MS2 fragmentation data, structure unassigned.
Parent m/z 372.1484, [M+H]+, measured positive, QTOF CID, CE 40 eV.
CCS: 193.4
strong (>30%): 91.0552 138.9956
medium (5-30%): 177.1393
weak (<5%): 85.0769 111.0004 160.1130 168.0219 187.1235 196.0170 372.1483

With [M+H]+ as the ion type, we get M = 372.1484 - 1.0073 = 371.1411.
Elemental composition C20H22ClN3O2 (+2.9 ppm, RDBE 11), picked from 77 formulas within 10 ppm.
Subformula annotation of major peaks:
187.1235 C12H15N2+, loss of C8H8ClNO2
177.1393 C11H17N2+, loss of C9H6ClNO2
168.0219 C8H7ClNO+, loss of C12H16N2O
160.1130 C11H14N+, loss of C9H9ClN2O2
138.9956 C7H4ClO+, loss of C13H19N3O
91.0552 C7H7+, loss of C13H16ClN3O2; benzyl/tropylium
Q: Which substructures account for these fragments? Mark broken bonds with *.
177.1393 *NC1CCN(Cc2ccccc2)C1
168.0219 *CNC(=O)c1cccc(Cl)c1
160.1130 *C1CCN(Cc2ccccc2)C1
138.9956 *C(=O)c1cccc(Cl)c1
So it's O=C(CNC(=O)c1cccc(Cl)c1)NC1CCN(Cc2ccccc2)C1, which fits C20H22ClN3O2.
